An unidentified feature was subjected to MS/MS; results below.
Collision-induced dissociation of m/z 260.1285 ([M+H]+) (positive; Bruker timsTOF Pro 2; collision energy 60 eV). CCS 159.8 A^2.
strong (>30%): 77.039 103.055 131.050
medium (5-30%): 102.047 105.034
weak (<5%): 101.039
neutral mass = 259.1208
fragments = 131.050 C9H7O+, 103.055 C8H7+, 77.039 C6H5+
formula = C15H17NO3
rdbe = 8
smiles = C(c1cc2ccccc2o1)N(C)CC1CCOC1=O
